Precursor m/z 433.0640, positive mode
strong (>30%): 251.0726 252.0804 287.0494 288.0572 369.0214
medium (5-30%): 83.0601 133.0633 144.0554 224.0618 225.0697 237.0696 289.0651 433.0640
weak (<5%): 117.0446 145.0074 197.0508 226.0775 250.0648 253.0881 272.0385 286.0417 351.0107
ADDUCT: [M+H]+
FORMULA: C18H14ClFN6O2S
FRAGMENTS: 289.0651 C14H11ClFN4+; 287.0494 C14H9ClFN4+; 251.0726 C14H8FN4+; 144.0554 C8H6N3+; 83.0601 C4H7N2+
GROUPS: aniline nitrogen, sulfonamide, benzene ring, pyrazole, aryl fluoride, aryl chloride
SMILES: Cn1cc(S(=O)(=O)Nc2nc3ccccc3nc2Nc2ccc(F)c(Cl)c2)cn1
INSTRUMENT: Orbitrap ID-X, MSn scans merged into one pseudo-MS2
COLLISION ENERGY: merged NCE 20/30/40/60
